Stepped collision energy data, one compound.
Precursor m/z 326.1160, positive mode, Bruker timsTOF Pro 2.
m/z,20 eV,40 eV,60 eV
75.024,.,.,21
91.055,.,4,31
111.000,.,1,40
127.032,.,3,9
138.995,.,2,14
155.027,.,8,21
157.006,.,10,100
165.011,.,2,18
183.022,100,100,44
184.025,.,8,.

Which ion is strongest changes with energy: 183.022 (C9H8ClO2+) at the low end, 157.006 (C7H6ClO2+) at the high end.
Adduct: [M+H]+
Fragments: 183.022 C9H8ClO2+, 165.011 C9H6ClO+, 157.006 C7H6ClO2+, 155.027 C8H8ClO+, 138.995 C7H4ClO+, 111.000 C6H4Cl+, 91.055 C7H7+, 75.024 C6H3+
Formula: C16H20ClNO4
Smiles: C(C)(C(=O)O)N(Cc1cc2c(cc1Cl)OCCO2)C1CCC1
